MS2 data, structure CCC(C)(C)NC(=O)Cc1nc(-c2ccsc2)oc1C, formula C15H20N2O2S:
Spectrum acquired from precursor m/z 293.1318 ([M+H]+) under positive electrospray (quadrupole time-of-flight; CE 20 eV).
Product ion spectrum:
- intense [> 30 %]: 223.054
- moderate [5–30 %]: 293.133	206.027	178.033
- faint [≤ 5 %]: 205.044
Ion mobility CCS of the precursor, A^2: 173.2
